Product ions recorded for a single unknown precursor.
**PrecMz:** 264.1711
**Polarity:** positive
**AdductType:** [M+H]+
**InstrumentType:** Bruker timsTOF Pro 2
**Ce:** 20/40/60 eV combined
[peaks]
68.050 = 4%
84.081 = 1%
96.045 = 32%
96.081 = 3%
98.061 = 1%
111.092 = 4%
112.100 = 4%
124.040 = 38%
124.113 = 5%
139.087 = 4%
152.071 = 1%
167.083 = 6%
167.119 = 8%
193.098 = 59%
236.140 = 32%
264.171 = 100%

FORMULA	C14H21N3O2
SMILES	Cc1nc(C)c(C(=O)N2CCC(N3CCCC3)C2)o1
